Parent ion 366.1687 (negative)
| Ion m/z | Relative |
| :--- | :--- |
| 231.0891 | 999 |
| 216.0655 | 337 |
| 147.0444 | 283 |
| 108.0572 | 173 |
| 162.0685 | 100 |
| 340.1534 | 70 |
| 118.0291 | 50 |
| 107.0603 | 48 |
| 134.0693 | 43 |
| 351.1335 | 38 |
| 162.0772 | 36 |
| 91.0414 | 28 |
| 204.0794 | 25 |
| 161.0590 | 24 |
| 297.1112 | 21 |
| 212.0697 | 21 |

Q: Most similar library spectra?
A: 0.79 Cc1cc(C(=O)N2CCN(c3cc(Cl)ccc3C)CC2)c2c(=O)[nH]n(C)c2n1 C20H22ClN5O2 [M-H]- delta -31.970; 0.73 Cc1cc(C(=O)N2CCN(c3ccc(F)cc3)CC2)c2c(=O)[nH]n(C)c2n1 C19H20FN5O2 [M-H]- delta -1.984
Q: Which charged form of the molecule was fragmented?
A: [M-H]-
Q: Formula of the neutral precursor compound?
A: C18H21N7O2
Q: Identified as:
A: 1,6-dimethyl-4-[4-(2-methylpyrimidin-4-yl)piperazine-1-carbonyl]-1H,2H,3H-pyrazolo[3,4-b]pyridin-3-one
Q: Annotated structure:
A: Cc1cc(C(=O)N2CCN(c3ccnc(C)n3)CC2)c2c(=O)[nH]n(C)c2n1
Q: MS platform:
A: Bruker timsTOF Pro 2
Q: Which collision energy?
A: 40 eV
Q: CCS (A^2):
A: 207.3
